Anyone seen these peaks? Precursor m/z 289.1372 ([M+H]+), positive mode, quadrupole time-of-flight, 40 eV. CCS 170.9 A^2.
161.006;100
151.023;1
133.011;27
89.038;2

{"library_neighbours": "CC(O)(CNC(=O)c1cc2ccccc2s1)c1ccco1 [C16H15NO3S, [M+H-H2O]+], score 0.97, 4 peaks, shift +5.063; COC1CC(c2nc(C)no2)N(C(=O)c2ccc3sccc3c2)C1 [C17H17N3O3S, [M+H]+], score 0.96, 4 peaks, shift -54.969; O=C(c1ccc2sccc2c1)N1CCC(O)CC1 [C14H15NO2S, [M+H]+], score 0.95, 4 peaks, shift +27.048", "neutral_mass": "288.1296", "candidate_formulas": "C16H20N2OS (+1.0 ppm), C14H25O2PS (-4.7 ppm), C21H17F (-5.2 ppm); 28 CHNOPSFCl formulas within 10 ppm", "formula": "C16H20N2OS", "fragments": "161.006 C9H5OS+; 133.011 C8H5S+", "smiles": "C(=O)(c1ccc2sccc2c1)N1CCCC(C(C)N)C1"}
